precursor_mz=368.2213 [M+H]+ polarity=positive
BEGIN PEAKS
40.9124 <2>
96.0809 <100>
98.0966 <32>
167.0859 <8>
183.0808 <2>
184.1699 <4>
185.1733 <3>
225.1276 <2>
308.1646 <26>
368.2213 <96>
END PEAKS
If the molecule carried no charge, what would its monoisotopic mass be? 367.2147. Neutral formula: C23H29NO3. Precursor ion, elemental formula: C23H30NO3+. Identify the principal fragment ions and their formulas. 308.1646 C20H22NO2+, 167.0859 C13H11+, 98.0966 C6H12N+, 96.0809 C6H10N+. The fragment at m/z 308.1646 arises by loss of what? C3H8O. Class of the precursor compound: Diphenylmethanes. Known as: Propiverine. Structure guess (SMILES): c1(C(OCCC)(C(=O)OC2CCN(C)CC2)c2ccccc2)ccccc1. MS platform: Orbitrap ID-X. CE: NCE 20.
